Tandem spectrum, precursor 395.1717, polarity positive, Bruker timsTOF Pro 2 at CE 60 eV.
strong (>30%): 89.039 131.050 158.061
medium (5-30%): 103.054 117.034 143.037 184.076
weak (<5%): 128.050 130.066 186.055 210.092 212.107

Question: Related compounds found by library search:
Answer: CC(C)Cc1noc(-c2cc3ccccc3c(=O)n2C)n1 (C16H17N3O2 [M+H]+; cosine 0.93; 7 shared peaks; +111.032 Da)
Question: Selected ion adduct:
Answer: [M+H]+
Question: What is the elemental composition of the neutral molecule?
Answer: C21H22N4O4
Question: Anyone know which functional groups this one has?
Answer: amide, methoxy, benzene ring, pyridine, pyrrolidine
Question: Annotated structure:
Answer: C1CC2CCC2(c2nnc(COC)o2)N1C(=O)c1cc2ccccc2c(=O)n1C
